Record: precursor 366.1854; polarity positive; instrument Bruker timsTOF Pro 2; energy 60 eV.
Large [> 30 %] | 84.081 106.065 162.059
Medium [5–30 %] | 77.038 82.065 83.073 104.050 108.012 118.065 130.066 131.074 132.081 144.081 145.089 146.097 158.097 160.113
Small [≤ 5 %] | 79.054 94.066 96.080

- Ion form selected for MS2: [M+H]+
- Neutral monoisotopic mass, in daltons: 365.1773
- Formula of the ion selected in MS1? C18H28N3O3S+
- List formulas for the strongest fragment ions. 162.059 C6H12NO2S+, 160.113 C11H14N+, 158.097 C11H12N+, 106.065 C7H8N+, 84.081 C5H10N+
- How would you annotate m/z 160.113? C11H14N+
- Name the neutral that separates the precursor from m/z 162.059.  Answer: C12H16N2O
- Class-specific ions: 84.081 = tetrahydropyridinium (piperidine type)
- Formula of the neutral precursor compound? C18H27N3O3S
- Rings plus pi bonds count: 7
- Functional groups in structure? amide, aniline nitrogen, sulfonamide, benzene ring, piperidine, pyrrolidine
- Enter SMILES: C1(CNC(=O)C2CCN(S(C)(=O)=O)CC2)CCN(c2ccccc2)C1
- Name: 1-methanesulfonyl-N-[(1-phenylpyrrolidin-3-yl)methyl]piperidine-4-carboxamide
